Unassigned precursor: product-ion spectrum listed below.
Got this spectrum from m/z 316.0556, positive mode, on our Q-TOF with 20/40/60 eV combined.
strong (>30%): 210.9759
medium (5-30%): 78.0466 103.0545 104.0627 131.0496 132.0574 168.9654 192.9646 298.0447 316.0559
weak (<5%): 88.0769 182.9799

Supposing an [M+H]+ ion, M works out to 316.0556 - 1.0073 = 315.0483 Da.
Elemental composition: C13H18BrNO3, +4.2 ppm, RDBE 5.
Main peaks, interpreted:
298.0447 C13H17BrNO2+, loss of water (H2O)
210.9759 C9H8BrO+, loss of C4H11NO2
192.9646 C9H6Br+, loss of C4H13NO3
132.0574 C9H8O+, loss of C4H11BrNO2
131.0496 C9H7O+, loss of C4H12BrNO2
104.0627 C8H8+, loss of C5H11BrNO3
103.0545 C8H7+, loss of C5H12BrNO3
Best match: 5-bromo-N-(1,3-dihydroxy-2-methylpropan-2-yl)-2-ethylbenzamide (C13H18BrNO3), SMILES CCc1ccc(Br)cc1C(=O)NC(C)(CO)CO
Remember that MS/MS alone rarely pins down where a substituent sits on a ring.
